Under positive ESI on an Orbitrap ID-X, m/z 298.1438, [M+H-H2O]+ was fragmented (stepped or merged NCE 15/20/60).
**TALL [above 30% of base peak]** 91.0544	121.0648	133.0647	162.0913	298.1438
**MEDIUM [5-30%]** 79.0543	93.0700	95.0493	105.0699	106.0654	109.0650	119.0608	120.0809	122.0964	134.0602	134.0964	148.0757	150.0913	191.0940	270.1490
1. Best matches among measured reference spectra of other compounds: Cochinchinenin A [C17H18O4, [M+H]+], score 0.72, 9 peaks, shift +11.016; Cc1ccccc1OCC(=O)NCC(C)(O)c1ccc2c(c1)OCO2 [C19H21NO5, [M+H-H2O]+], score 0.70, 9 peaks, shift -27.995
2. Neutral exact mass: 315.1471
3. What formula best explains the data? C18H21NO4
4. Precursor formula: C18H20NO3+
5. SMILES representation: c1ccc(OCC(=O)NCC(O)(c2ccco2)C2CC2)c(C)c1
